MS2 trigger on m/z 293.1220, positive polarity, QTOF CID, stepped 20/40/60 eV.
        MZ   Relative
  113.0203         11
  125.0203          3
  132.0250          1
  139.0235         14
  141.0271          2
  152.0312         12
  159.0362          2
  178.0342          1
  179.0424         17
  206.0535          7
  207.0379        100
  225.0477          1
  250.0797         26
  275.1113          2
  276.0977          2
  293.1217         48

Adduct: [M+H]+
Parent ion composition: C14H15F2N4O+
Which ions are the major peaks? 250.0797 C12H10F2N3O+; 207.0379 C10H5F2N2O+; 179.0424 C9H5F2N2+
Which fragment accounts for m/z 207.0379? C10H5F2N2O+
Neutral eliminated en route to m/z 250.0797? C2H5N
Elemental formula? C14H14F2N4O
Substructure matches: amide; secondary amine; benzene ring; piperazine; pyrazole; aryl fluoride
Best-matching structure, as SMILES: Fc1cccc(F)c1-n1ccc(C(=O)N2CCNCC2)n1
